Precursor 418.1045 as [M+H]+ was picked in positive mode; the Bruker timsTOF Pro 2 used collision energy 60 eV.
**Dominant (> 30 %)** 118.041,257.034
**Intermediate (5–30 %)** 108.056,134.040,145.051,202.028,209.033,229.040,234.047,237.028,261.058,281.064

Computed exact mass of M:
417.0961
Looking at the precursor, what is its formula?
C18H12F4N7O+
Q: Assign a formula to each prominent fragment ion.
261.058 C15H6FN4+, 257.034 C11H5F4N2O+, 237.028 C11H4F3N2O+, 234.047 C11H6F2N3O+, 145.051 C7H5N4+
What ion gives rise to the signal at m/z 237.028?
C11H4F3N2O+
Loss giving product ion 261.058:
C3H6F3N3O
Write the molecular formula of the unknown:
C18H11F4N7O
How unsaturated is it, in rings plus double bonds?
15
Anyone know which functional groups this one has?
amide; benzene ring; pyridine; pyrazole; trifluoromethyl; aryl fluoride
Compound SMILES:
O=C(Nc1ccc(-n2nccn2)nc1)c1cnn(-c2ccccc2F)c1C(F)(F)F
